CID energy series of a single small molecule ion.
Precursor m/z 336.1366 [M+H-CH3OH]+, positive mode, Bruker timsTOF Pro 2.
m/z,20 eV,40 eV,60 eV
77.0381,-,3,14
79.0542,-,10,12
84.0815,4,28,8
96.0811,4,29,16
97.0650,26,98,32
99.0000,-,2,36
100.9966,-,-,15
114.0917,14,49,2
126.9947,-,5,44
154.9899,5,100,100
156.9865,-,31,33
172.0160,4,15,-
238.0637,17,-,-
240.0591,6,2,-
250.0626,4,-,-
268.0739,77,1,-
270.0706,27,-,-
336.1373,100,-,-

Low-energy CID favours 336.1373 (C18H23ClNO3+), whereas high-energy CID favours 154.9899 (C7H4ClO2+).
{"fragments": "268.0739 C13H15ClNO3+, 238.0637 C12H13ClNO2+, 172.0160 C7H7ClNO2+, 154.9899 C7H4ClO2+, 126.9947 C6H4ClO+, 114.0917 C6H12NO+, 99.0000 C5H4Cl+, 97.0650 C6H9O+", "formula": "C19H26ClNO4", "smiles": "COC1(CNC(=O)c2cc(Cl)ccc2OC2CCCC2)CCOCC1"}
